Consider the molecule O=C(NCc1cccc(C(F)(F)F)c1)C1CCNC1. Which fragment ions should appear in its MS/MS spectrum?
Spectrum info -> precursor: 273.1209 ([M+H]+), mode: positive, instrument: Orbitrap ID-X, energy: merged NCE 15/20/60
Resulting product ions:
41.0385	3 "C3H5+"
68.0492	5 "C4H6N+"
69.0332	13 "C4H5O+"
70.0649	42 "C4H8N+"
98.0598	21 "C5H8NO+"
109.0447	3 "C7H6F+"
159.0417	41 "C8H6F3+"
188.0682	4 "C9H9F3N+"
244.0947	8 "C12H13F3NO+"
273.1212	100 "C13H16F3N2O+"
